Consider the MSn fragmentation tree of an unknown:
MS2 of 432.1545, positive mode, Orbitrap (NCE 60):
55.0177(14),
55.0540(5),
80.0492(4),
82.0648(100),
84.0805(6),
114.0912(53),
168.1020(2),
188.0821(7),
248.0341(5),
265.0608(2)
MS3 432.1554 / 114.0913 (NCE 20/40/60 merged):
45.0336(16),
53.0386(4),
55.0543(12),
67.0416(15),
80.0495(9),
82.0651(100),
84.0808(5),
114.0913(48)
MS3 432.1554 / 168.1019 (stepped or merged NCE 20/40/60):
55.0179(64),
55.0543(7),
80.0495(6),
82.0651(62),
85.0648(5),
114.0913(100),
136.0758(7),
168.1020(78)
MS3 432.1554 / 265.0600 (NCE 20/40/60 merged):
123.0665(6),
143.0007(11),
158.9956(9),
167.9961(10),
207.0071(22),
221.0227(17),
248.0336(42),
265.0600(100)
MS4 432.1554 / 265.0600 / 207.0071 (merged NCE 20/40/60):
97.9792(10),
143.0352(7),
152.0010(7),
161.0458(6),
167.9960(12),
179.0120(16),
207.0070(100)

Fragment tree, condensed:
C19H23ClN7O3+, minus C13H11ClN6O2 gives C6H12NO+
C19H23ClN7O3+, minus C10H9ClN6O gives C9H14NO2+
C19H23ClN7O3+, minus C9H13NO2 gives C10H10ClN6O+, minus C2H6N2 gives C8H4ClN4O+
Ion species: [M+H]+. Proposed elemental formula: C19H22ClN7O3. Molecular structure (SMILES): C=CC(=O)N1CC(COc2nc(Nc3cnn(C)c3)nc3[nH]cc(Cl)c23)C(OC)C1.
